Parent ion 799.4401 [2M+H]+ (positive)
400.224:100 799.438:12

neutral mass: 399.2158
formula: C22H29N3O4
precursor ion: C44H59N6O8+
fragments: 400.224 C22H30N3O4+
instrument: Bruker timsTOF Pro 2
collision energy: 20 eV
ccs: 285.3
